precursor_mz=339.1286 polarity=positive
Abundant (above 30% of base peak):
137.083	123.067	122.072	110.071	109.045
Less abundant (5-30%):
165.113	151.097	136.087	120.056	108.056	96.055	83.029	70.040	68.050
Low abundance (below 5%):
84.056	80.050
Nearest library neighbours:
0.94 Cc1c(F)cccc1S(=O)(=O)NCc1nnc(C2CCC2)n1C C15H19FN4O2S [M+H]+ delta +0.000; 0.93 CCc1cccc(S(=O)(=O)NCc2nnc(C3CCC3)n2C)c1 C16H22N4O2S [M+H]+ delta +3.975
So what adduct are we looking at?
[M+Na]+
Top-ranked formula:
C15H19F3N2O2
Predicted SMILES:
CN1CCN(C(=O)CCc2ccccc2OC(F)(F)F)CC1
What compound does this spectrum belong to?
1-(4-methylpiperazin-1-yl)-3-[2-(trifluoromethoxy)phenyl]propan-1-one
MS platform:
Bruker timsTOF Pro 2
Energy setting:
60 eV
Collision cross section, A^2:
178.8
